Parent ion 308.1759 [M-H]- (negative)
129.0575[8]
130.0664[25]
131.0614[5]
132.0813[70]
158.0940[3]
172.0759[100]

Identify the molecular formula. C19H23N3O. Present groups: amide, tertiary amine, benzene ring. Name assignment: N-(2,3-dihydro-1H-inden-5-yl)-2-{1-methyl-1H,2H,3H,4H-pyrrolo[1,2-a]pyrazin-2-yl}acetamide. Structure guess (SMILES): CC1c2cccn2CCN1CC(=O)Nc1ccc2c(c1)CCC2. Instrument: Bruker timsTOF Pro 2. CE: 60 eV. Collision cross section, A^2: 184.8.
